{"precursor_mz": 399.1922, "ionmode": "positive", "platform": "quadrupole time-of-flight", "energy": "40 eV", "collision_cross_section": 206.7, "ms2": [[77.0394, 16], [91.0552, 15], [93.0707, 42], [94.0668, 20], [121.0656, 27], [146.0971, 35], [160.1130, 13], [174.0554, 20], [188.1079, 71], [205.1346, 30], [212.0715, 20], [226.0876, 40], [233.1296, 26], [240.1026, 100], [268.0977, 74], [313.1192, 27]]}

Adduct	[M+H]+
Formula	C22H26N2O5
Smiles	CCC1(c2ccc(NC(=O)C3(C(=O)O)CC4(CCC4)C3)cc2)CCC(=O)NC1=O
